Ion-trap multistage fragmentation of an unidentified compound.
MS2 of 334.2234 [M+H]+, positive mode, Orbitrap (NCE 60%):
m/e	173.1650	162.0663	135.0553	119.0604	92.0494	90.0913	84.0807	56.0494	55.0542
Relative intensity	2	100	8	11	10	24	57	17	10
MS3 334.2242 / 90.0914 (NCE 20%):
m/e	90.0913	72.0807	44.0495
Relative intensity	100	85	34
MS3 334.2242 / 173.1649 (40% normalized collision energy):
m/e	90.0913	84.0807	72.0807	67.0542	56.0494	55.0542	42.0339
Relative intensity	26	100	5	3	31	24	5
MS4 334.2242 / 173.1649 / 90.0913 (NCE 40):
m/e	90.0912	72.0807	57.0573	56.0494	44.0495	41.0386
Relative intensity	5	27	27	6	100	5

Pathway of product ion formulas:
C17H28N5O2+, minus C13H16N4O gives C4H12NO+
C17H28N5O2+, minus C8H7N3O gives C9H21N2O+, minus C5H9N gives C4H12NO+
Question: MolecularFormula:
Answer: C17H27N5O2
Question: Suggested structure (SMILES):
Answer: CN(CCCO)C1CCN(C(=O)Nc2ccc(C3CC3)nn2)CC1
